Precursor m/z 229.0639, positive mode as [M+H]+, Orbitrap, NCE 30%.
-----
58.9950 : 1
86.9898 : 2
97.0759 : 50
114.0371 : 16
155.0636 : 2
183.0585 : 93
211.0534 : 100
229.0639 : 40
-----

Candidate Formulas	C9H12N2O3S (-1.1 ppm), C7H14FO5P (+1.5 ppm), C12H8F4 (+1.8 ppm), C6H10F2N2O5 (+3.7 ppm); 10 CHNOPSFCl formulas within 5 ppm
Formula	C9H12N2O3S
Fragments	211.0534 C9H11N2O2S+; 183.0585 C8H11N2OS+; 97.0759 C5H9N2+
Smiles	O=C(O)CC1SC(N2CCCC2)=NC1=O
